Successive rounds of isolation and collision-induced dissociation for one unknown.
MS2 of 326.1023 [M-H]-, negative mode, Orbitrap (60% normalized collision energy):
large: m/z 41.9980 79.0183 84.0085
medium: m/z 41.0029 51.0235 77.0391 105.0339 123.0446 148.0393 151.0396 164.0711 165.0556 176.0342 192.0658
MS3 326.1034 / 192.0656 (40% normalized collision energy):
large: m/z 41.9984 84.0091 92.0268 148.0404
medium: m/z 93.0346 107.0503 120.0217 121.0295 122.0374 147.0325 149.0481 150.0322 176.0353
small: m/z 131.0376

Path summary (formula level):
C18H16NO5-, minus C8H6O2 gives C10H10NO3-
{"formula": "C18H17NO5", "smiles": "COc1cccc(C(=O)NCC(O)c2ccc(-c3ccco3)o2)c1"}
